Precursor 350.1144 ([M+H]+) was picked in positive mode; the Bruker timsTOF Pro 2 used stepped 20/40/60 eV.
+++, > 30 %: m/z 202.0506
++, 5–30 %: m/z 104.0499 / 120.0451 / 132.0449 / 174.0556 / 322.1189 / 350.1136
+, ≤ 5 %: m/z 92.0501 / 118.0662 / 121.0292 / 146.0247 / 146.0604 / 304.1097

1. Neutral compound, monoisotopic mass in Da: 349.1063
2. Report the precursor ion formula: C19H16N3O4+
3. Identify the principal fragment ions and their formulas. 322.1189 C18H16N3O3+, 202.0506 C11H8NO3+, 174.0556 C10H8NO2+, 132.0449 C8H6NO+, 120.0451 C7H6NO+, 104.0499 C7H6N+, 92.0501 C6H6N+
4. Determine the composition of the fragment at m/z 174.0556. C10H8NO2+
5. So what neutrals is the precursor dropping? CO (carbon monoxide) to 322.1189
6. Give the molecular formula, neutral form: C19H15N3O4
7. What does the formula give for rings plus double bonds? 14
8. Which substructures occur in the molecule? amide, lactam, imide, benzene ring
9. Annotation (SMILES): O=C1CN(C(=O)c2ccc(N3C(=O)CCC3=O)cc2)c2ccccc2N1
